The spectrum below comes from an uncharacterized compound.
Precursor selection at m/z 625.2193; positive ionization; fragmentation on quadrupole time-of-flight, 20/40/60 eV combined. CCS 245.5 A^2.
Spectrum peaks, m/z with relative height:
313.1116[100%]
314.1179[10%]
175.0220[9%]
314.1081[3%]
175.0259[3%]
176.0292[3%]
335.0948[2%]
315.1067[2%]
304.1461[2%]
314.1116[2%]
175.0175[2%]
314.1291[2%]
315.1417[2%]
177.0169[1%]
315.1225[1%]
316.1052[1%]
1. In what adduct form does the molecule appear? [2M+H]+
2. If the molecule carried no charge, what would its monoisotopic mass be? 312.1045
3. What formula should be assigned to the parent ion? C32H33N8O2S2+
4. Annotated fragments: 313.1116 C16H17N4OS+, 175.0220 C10H7OS+
5. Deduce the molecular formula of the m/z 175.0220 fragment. C10H7OS+
6. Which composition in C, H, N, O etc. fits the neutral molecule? C16H16N4OS
7. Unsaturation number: 11
8. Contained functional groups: amide, benzene ring, thiophene
9. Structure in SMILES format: s1c(C(=O)N2CCn3c(C)nnc3C2)c(C)c2ccccc12
